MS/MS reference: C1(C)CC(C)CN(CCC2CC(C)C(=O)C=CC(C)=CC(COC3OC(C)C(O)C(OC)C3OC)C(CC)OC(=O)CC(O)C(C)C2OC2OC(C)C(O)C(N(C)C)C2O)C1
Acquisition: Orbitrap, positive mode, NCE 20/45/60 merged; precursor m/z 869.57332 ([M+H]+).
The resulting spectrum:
strong (>30%): 88.07532 [C4H10NO+] 98.09610 [C6H12N+] 116.07030 [C5H10NO2+] 126.12739 [C8H16N+] 132.10163 [C6H14NO2+] 174.11242 [C8H16NO3+]
medium (5-30%): 73.05188 156.10168 [C8H14NO2+]
